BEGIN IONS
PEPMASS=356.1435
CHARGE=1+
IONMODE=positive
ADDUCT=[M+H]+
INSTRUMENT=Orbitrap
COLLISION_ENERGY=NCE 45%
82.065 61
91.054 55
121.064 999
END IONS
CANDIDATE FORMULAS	C14H24F3N3S2 (-0.4 ppm), C16H22FN3O3S (-1.0 ppm), C19H21N3O2S (+2.2 ppm), C9H22FN9OS2 (-3.0 ppm), C16H25ClF3NS (+3.9 ppm); 35 CHNOPSFCl formulas within 5 ppm
FORMULA	C19H21N3O2S
DIAGNOSTIC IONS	91.054 = benzyl/tropylium
SMILES	COc1cccc(CN2CCC(c3nnc(-c4ccsc4)o3)CC2)c1
